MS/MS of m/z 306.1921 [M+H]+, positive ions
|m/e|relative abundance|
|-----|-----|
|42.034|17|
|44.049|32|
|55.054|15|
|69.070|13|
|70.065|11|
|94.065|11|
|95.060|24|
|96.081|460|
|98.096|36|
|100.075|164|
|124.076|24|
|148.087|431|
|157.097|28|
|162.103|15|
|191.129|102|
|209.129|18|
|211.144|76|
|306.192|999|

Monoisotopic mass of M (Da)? 305.1852. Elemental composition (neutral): C15H23N5O2. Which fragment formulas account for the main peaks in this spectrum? 211.144 C11H19N2O2+, 191.129 C10H15N4+, 148.087 C8H10N3+, 100.075 C5H10NO+, 98.096 C6H12N+, 96.081 C6H10N+, 44.049 C2H6N+. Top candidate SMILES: O=C(CN1CCC(Nc2ccncn2)CC1)N1CCOCC1. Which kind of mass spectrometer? Orbitrap ID-X. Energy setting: stepped or merged NCE 20/45/60.
